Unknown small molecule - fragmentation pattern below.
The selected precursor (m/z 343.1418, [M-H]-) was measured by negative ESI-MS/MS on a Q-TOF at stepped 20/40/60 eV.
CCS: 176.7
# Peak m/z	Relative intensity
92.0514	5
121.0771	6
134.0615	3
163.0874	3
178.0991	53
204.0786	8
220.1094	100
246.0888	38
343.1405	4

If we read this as [M-H]-, the neutral should be 343.1418 + 1.0073 = 344.1491 Da.
Tolerance 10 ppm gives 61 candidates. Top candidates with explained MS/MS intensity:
C10H20N10O2S -0.2 ppm, 100%
C17H20N4O4 +1.8 ppm, 100%
C15H25N2O5P -3.0 ppm, 100%
Fragment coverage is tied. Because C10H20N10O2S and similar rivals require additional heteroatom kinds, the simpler C17H20N4O4 is chosen (+1.8 ppm; RDBE 10).
MS2 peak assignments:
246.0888 C12H12N3O3-, loss of C5H7NO
220.1094 C11H14N3O2-, loss of C6H5NO2
204.0786 C10H10N3O2-, loss of C7H9NO2
178.0991 C9H12N3O-, loss of C8H7NO3
134.0615 C8H8NO-, loss of C9H11N3O3
121.0771 C7H9N2-, loss of C10H10N2O4
92.0514 C6H6N-, loss of C11H13N3O4
Assign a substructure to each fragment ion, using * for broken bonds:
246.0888 *C(=O)NCC(=O)NCc1cccc(NC(C)=O)c1
220.1094 *NCC(=O)NCc1cccc(NC(C)=O)c1
178.0991 *NCC(=O)NCc1cccc(N*)c1
134.0615 *c1cccc(NC(C)=O)c1
All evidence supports C17H20N4O4 with the connectivity C(NC(=O)CNC(=O)NCc1ccco1)c1cccc(NC(C)=O)c1.
